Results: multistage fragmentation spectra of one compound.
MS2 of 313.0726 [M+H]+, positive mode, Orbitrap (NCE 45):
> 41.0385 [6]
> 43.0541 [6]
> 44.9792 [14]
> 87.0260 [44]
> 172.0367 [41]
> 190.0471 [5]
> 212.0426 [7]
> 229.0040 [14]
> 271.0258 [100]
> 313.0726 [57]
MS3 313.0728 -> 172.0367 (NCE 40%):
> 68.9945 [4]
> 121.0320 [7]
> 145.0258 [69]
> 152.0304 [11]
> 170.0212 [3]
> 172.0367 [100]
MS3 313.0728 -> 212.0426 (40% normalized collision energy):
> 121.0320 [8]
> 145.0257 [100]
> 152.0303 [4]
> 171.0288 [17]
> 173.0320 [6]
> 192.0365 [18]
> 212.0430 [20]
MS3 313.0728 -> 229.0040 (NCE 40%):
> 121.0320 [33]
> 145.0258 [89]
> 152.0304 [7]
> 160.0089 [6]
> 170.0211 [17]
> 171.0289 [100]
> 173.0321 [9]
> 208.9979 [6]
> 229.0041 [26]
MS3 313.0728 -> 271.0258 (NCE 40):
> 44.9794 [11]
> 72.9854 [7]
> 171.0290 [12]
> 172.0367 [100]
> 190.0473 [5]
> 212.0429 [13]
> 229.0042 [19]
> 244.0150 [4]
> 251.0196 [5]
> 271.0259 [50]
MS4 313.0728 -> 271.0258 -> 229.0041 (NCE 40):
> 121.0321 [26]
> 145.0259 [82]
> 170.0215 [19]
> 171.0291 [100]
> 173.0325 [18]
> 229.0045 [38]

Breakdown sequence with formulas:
C13H12F3N4S+ -(C3H6)-> C10H6F3N4S+ -(CH2N2)-> C9H4F3N2S+
State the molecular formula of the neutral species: C13H11F3N4S
2D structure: CCCc1nn2c(-c3cccc(C(F)(F)F)c3)nnc2s1
